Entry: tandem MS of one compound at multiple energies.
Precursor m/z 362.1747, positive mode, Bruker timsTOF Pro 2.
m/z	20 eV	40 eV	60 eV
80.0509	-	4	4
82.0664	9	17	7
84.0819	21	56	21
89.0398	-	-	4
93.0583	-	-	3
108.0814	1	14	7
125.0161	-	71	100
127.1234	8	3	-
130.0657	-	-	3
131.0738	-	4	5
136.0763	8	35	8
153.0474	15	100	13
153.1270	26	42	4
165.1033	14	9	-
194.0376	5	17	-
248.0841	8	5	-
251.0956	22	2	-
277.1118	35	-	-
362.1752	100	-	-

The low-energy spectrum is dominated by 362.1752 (C18H25ClN5O+), the high-energy spectrum by 125.0161 (C7H6Cl+).
1. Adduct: [M+H]+
2. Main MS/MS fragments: 194.0376 C10H9ClNO+; 153.0474 C9H10Cl+; 125.0161 C7H6Cl+; 84.0819 C5H10N+; 82.0664 C5H8N+
3. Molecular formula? C18H24ClN5O
4. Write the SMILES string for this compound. C1CNCCC1n1nnc(C(=O)NC(C)(C)c2cccc(Cl)c2)c1C
